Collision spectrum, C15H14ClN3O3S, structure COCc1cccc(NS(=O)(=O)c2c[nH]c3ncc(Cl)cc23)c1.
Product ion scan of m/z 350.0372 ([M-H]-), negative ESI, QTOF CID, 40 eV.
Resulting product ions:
115.030:3[C7H3N2-] 149.999:73 151.007:100[C7H4ClN2-] 165.994:19 213.961:10[C7H3ClN2O2S-]
